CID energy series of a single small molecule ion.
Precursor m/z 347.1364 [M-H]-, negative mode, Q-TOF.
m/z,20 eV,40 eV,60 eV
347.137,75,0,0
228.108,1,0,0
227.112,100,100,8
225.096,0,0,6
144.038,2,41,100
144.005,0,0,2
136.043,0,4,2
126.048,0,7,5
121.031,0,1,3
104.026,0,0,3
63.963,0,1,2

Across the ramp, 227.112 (C10H13F2N4-) is the base peak at the low end and 144.038 (C5H4F2N3-) at the high end.
1. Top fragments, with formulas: 227.112 C10H13F2N4-; 144.038 C5H4F2N3-
2. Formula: C14H22F2N4O2S
3. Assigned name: N-{[1-(butane-1-sulfonyl)pyrrolidin-3-yl]methyl}-4-(difluoromethyl)pyrimidin-2-amine
4. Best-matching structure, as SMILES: n1c(C(F)F)ccnc1NCC1CCN(S(=O)(=O)CCCC)C1
